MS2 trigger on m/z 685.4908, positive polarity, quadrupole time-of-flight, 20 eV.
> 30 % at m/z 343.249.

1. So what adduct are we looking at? [2M+H]+
2. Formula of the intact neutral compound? C20H30N4O
